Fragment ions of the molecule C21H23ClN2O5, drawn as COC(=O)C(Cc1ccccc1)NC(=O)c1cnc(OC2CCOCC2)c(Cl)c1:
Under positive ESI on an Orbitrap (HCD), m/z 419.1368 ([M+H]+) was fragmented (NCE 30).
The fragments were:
m/z	intensidade	atribuição
359.1151	2.9	C19H20ClN2O3+
335.0794	32.7	C16H16ClN2O4+
275.0586	12.5	C14H12ClN2O2+
240.0424	43.3	C11H11ClNO3+
180.1020	3.6	C10H14NO2+
155.9845	100.0	C6H3ClNO2+
120.0807	4.8	C8H10N+
85.0647	4.4	C5H9O+
